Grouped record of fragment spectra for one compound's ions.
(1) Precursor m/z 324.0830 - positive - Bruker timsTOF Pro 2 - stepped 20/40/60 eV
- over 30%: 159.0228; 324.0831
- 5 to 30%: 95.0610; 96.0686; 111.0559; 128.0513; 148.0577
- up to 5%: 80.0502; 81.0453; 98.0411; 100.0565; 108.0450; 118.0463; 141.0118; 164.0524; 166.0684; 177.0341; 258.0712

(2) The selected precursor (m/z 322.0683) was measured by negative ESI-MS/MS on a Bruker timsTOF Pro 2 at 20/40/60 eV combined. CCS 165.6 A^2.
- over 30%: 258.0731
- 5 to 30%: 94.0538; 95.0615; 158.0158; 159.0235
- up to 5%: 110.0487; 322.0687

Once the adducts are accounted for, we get 323.0757 from 324.0830 as [M+H]+; 323.0756 from 322.0683 as [M-H]-.
Q: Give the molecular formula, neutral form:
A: C11H15F2N3O4S
Q: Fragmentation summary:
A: from the [M+H]+ precursor, 159.0228 C5H7N2O2S+; 148.0577 C6H8F2NO+; 100.0565 C5H7FN+; 96.0686 C5H8N2+
Q: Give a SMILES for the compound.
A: Cc1n[nH]c(C)c1S(=O)(=O)N1CCC(C(=O)O)C(F)(F)C1
